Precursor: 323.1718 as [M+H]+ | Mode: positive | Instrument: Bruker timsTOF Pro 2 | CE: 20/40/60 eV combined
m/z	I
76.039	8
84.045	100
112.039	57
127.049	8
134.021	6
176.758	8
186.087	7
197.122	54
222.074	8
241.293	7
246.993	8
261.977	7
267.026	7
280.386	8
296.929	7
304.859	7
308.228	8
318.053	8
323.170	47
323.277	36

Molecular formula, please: C15H22N4O4
Annotation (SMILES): C=CCNC(=O)CN1CCN(C(=O)CN2C(=O)CCC2=O)CC1
